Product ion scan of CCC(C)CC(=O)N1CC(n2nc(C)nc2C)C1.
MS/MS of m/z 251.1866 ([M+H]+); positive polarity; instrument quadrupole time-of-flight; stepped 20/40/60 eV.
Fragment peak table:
+++ > 30 %: m/z 98.0714,251.1870
++ 5–30 %: m/z 153.1142,124.0873,154.0980
+ ≤ 5 %: m/z 71.0857,154.1217
